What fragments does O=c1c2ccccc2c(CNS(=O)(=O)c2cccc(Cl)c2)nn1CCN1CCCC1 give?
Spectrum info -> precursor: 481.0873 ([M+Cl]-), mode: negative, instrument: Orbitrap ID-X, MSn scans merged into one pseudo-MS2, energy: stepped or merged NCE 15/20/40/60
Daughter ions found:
	102.0347|999
	445.1107|268 (C21H22ClN4O3S-)
	174.9623|236 (C6H4ClO2S-)
	242.1296|65 (C14H16N3O-)
	146.0242|35
